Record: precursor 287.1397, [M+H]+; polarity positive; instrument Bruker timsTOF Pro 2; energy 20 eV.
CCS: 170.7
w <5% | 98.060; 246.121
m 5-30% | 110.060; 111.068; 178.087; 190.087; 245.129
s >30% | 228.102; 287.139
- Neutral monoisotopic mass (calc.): 286.1317
- Major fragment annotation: 245.129 C14H17N2O2+; 190.087 C11H12NO2+; 178.087 C10H12NO2+; 111.068 C6H9NO+; 110.060 C6H8NO+
- State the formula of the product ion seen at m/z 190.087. C11H12NO2+
- Name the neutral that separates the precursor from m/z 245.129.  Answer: C2H2O
- what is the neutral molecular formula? C16H18N2O3
- Anyone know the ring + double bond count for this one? 9
- Structural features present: carboxylic acid; aniline nitrogen; benzene ring
- What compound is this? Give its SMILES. Cc1nc(C)c(CN2CCCc3c(C(=O)O)cccc32)o1
